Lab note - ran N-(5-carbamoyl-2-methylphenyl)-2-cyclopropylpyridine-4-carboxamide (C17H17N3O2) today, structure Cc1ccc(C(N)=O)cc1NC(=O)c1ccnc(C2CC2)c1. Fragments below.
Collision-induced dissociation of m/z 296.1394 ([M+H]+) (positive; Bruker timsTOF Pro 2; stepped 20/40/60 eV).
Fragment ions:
[[279.1142,100.0%]|[296.1403,83.4%]|[118.0658,31.7%]|[119.0733,30.2%]|[91.0550,24.8%]|[146.0606,18.7%]|[117.0579,11.8%]|[251.1186,9.5%]]
Collision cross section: 167.6
